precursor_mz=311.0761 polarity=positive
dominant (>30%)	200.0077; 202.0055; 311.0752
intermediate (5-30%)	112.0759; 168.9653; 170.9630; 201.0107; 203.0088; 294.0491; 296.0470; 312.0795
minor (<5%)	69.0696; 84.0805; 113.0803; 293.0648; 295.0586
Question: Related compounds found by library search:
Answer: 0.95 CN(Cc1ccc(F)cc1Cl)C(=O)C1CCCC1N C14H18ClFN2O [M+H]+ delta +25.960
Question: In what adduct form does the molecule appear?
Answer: [M+H]+
Question: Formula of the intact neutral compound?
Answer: C14H19BrN2O
Question: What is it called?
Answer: 2-amino-N-[(2-bromophenyl)methyl]-N-methylcyclopentane-1-carboxamide
Question: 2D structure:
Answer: CN(Cc1ccccc1Br)C(=O)C1CCCC1N
Question: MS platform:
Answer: Bruker timsTOF Pro 2
Question: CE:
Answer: 20 eV
Question: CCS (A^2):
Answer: 161.4
